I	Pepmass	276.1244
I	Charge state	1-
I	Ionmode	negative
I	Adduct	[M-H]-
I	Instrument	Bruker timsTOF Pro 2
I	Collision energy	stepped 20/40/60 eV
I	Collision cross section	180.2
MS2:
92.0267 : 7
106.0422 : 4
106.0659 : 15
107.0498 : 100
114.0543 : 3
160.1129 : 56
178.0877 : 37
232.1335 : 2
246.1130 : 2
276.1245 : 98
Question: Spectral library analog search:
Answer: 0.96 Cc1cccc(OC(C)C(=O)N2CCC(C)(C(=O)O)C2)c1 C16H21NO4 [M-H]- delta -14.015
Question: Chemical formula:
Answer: C15H19NO4
Question: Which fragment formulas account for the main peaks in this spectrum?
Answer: 178.0877 C10H12NO2-; 160.1129 C11H14N-; 107.0498 C7H7O-; 106.0659 C7H8N-; 92.0267 C6H4O-
Question: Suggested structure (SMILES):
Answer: Cc1cccc(OC(C)C(=O)N2CCC(C(=O)O)C2)c1
